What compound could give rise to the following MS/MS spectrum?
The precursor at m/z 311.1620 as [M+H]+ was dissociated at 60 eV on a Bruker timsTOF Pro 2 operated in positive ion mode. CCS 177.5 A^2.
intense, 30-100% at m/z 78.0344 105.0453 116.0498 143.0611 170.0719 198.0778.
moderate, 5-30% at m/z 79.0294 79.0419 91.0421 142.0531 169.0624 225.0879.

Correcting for [M+H]+, the parent compound comes out at 311.1620 - 1.0073 = 310.1547 Da.
A 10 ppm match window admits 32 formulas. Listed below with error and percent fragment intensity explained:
C16H18N6O +1.7 ppm, 100%
C14H23N4O2P -3.7 ppm, 82%
C15H22N2O5 +6.0 ppm, 78%
In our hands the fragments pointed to C16H18N6O: +1.7 ppm, RDBE 11.
Given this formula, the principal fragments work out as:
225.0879 C11H9N6+, loss of C5H10O
198.0778 C10H8N5+, loss of C6H11NO
79.0419 C5H5N+, loss of C11H14N5O
78.0344 C5H4N+, loss of C11H15N5O
Cleavage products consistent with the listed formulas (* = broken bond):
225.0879 *CNc1ccc2nnc(-c3cccnc3)n2n1
198.0778 *c1ccc2nnc(-c3cccnc3)n2n1
79.0419 *c1cccnc1
78.0344 *c1cccnc1
Pretty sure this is CC1COC(CNc2ccc3nnc(-c4cccnc4)n3n2)C1 - formula checks out as C16H18N6O.
